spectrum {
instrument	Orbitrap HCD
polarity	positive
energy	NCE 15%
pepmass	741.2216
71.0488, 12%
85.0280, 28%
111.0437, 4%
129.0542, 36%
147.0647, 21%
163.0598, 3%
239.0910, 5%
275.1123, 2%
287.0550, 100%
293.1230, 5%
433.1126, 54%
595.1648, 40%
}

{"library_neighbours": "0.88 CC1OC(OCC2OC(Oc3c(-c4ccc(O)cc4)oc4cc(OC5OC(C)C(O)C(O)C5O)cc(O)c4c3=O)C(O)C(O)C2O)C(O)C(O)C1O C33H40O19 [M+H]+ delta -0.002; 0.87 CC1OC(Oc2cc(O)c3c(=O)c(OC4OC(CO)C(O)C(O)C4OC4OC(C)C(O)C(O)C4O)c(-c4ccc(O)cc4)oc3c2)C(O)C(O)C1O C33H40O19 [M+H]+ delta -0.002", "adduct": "[M+H]+", "neutral_mass": "740.2164", "formula": "C33H40O19", "fragments": "595.1648 C27H31O15+; 433.1126 C21H21O10+; 293.1230 C12H21O8+; 287.0550 C15H11O6+; 147.0647 C6H11O4+; 129.0542 C6H9O3+; 85.0280 C4H5O2+; 71.0488 C4H7O+", "class": "Phenylpropanoids and polyketides > Flavonoids", "smiles": "CC1OC(Oc2c(-c3ccc(O)cc3)oc3cc(OC4OC(C)C(O)C(O)C4OC4OC(CO)C(O)C(O)C4O)cc(O)c3c2=O)C(O)C(O)C1O", "name": "Grosvenorine", "main_family": "Crassulaceae"}
